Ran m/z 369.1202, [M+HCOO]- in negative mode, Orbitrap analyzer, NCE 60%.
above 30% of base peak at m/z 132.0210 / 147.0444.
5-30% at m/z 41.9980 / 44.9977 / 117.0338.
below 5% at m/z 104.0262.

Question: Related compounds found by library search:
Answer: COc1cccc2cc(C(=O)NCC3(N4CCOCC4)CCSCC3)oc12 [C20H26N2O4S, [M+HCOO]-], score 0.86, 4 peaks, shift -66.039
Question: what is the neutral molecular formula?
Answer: C17H16N4O3
Question: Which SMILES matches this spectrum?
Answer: c1(C(=O)NC2CN(c3cnccn3)C2)cc2cccc(OC)c2o1
